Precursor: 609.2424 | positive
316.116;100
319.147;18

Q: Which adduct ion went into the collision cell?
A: [2M+Na]+
Q: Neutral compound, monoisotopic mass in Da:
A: 293.1263
Q: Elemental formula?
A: C15H19NO5
Q: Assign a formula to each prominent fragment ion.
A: 316.116 C15H19NNaO5+
Q: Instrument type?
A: Bruker timsTOF Pro 2
Q: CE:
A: 20 eV
Q: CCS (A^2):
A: 242.2
